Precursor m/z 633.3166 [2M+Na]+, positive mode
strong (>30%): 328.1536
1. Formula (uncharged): C17H23NO4
2. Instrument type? Bruker timsTOF Pro 2
3. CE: 20/40/60 eV combined
4. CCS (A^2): 254.0
